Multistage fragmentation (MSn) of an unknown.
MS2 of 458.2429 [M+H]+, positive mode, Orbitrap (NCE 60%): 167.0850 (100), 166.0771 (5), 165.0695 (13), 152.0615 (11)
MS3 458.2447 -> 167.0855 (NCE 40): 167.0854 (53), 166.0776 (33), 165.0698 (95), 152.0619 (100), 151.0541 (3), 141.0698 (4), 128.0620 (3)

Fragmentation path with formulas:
C28H32N3O3+ -(C15H21N3O3)-> C13H11+
formula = C28H31N3O3
smiles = COC(=O)C(Cc1ccccc1)NC(=O)N1CCN(C(c2ccccc2)c2ccccc2)CC1
